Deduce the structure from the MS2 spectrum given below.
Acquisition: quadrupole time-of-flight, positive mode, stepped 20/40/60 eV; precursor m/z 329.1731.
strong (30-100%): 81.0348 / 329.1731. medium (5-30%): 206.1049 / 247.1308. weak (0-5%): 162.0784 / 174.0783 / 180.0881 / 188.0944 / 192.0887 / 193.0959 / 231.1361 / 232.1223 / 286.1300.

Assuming [M+H]+, what neutral mass results? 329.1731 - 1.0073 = 328.1658 Da.
Within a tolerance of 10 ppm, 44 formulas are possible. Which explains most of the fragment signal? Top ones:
C13H21FN6O3 -0.3 ppm, 100%
C14H25N4O3P -1.8 ppm, 100%
C15H25ClN4O2 -2.4 ppm, 100%
C16H20N6O2 +3.2 ppm, 100%
C8H25ClN10S -4.5 ppm, 99%
Coverage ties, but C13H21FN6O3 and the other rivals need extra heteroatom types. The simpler C16H20N6O2 is right (+3.2 ppm; RDBE 10).
Breaking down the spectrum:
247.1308 C11H15N6O+, loss of C5H6O
206.1049 C9H12N5O+, loss of C7H9NO
162.0784 C7H8N5+, loss of C9H13NO2
81.0348 C5H5O+, loss of C11H16N6O
Candidate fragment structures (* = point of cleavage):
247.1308 *N1CCN(c2ncnc3c2cnn3CCO)CC1
81.0348 *Cc1ccco1
Annotation: OCCn1ncc2c(N3CCN(Cc4ccco4)CC3)ncnc21, C16H20N6O2
